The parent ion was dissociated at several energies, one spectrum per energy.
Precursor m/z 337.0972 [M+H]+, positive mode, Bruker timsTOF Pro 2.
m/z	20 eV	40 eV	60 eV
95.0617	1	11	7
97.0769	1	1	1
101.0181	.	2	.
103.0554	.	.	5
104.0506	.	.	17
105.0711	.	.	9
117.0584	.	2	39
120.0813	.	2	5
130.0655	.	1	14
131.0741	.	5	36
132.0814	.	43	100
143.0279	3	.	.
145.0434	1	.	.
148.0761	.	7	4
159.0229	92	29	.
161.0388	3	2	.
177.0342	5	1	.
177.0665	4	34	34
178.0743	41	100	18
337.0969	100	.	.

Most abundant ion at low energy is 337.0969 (C14H17N4O4S+); at high energy it is 132.0814 (C9H10N+).
What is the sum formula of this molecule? C14H16N4O4S. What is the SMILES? Cc1nc(S(=O)(=O)N2CCCc3ccc([N+](=O)[O-])cc32)cn1C.
